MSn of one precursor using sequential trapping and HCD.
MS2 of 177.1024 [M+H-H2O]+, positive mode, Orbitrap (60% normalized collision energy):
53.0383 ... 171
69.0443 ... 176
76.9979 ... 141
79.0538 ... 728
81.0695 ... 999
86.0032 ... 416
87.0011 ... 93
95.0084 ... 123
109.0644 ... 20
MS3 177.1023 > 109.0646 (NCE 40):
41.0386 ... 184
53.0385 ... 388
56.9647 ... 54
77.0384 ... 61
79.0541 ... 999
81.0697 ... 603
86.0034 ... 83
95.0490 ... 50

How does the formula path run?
C10H13N2O+ -(C3H4N2)-> C7H9O+
{"formula": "C10H14N2O2", "smiles": "O=C(O)C1CCCCC1n1cccn1"}
